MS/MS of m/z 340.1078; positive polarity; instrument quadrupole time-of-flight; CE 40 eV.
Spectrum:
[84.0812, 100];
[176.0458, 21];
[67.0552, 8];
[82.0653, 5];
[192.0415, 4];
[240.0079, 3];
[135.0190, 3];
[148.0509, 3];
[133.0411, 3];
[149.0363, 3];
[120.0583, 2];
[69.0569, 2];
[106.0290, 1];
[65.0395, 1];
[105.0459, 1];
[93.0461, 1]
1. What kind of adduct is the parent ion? [M+H]+
2. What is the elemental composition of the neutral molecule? C13H17N5O4S
3. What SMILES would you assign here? Cn1c(=O)[nH]c(=O)c2cc(S(=O)(=O)NC(CN)C3CC3)cnc21
